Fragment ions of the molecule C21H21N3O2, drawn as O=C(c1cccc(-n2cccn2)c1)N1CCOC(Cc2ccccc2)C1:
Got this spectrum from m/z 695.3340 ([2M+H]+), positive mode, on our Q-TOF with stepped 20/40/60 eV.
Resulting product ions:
117.0707 / 3% C9H9+
171.0562 / 49% C10H7N2O+
215.0820 / 5% C12H11N2O2+
348.1709 / 100% C21H22N3O2+
Ion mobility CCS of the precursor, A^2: 252.8
